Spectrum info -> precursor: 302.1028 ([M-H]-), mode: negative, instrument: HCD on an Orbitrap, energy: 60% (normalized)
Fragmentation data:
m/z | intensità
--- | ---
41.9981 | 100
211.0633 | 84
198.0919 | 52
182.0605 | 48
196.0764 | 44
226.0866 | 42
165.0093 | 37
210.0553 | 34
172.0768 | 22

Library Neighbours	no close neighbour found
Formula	C16H17NO5
Precursor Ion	C16H16NO5-
Fragments	226.0866 C14H12NO2-; 211.0633 C13H9NO2-; 198.0919 C13H12NO-; 196.0764 C13H10NO-; 41.9981 CNO-
Smiles	COc1ccc(C)cc1C(=O)NCc1cc(C(=O)O)c(C)o1
Name	5-{[(2-methoxy-5-methylphenyl)formamido]methyl}-2-methylfuran-3-carboxylic acid
